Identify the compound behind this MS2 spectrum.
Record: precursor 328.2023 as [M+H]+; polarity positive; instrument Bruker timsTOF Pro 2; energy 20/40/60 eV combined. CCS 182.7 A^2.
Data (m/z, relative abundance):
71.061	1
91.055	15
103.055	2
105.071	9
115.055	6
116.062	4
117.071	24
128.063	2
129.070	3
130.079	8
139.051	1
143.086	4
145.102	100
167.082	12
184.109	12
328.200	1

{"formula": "C19H25N3O2", "smiles": "CCc1noc(CCCC(=O)NC2CCCCc3ccccc32)n1"}
